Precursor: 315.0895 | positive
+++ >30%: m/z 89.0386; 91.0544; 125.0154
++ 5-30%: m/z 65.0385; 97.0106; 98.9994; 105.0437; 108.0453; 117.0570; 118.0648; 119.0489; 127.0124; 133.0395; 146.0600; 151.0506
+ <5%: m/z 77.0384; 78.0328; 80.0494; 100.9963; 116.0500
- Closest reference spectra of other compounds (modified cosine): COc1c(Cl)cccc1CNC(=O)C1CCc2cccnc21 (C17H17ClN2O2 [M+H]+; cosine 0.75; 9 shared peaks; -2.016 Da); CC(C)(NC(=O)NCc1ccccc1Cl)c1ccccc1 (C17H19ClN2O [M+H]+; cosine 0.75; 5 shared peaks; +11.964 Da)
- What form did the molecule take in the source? [M+H-NH3]+
- Monoisotopic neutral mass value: 331.1088
- Which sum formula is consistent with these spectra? C17H18ClN3O2
- Assign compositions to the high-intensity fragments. 125.0154 C7H6Cl+; 91.0544 C7H7+; 89.0386 C7H5+
- Fingerprint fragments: 125.0154 = chlorobenzyl, 91.0544 = benzyl/tropylium, 77.0384 = phenyl
- Degrees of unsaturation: 10
- In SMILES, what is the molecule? Cc1cccc(NCC(=O)NCc2cccc(Cl)c2)c1C(N)=O
- Instrument: Bruker timsTOF Pro 2
- Which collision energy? 60 eV
- Collision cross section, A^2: 176.2
